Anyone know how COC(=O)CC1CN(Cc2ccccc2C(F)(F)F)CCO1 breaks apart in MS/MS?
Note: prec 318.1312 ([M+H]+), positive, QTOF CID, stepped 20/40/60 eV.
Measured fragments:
159.0421, 100 | 318.1319, 88 | 109.0455, 32 | 99.0448, 23 | 286.1056, 12 | 244.0950, 11 | 119.0298, 3 | 139.0357, 3 | 98.0603, 2
Ion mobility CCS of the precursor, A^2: 164.0
